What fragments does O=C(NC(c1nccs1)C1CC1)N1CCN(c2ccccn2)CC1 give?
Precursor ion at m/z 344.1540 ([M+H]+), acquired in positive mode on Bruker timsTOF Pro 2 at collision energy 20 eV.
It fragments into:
{"ions": {"344.155": [15, "C17H22N5OS+"],"190.098": [2, "C10H12N3O+"],"181.044": [51, "C8H9N2OS+"],"164.119": [100, "C9H14N3+"],"138.038": [73, "C7H8NS+"],"136.022": [3, "C7H6NS+"],"121.077": [6, "C7H9N2+"]}}
